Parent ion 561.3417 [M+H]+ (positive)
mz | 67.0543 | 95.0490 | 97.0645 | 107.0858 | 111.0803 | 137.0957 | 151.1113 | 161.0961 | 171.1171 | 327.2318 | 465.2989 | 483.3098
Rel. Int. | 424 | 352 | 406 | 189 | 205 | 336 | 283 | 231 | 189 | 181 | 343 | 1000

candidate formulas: C27H49ClN4O6 (+0.6 ppm), C32H48O8 (-0.9 ppm), C28H50ClFN4O2S (+3.1 ppm), C23H48ClF3N8S (-3.4 ppm), C28H47F3N4O2S (-4.9 ppm); 103 CHNOPSFCl formulas within 5 ppm
formula: C32H48O8
class: Lipids and lipid-like molecules > Steroids and steroid derivatives
smiles: CC(=O)OC(C)(C)C=CC(=O)C(C)(O)C1C(O)CC2(C)C3CC=C4C(CC(O)C(O)C4(C)C)C3(C)C(=O)CC12C
name: CUCURBITACIN Q1
main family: Elaeocarpaceae
instrument: Orbitrap ID-X
collision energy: NCE 20/30/60 merged
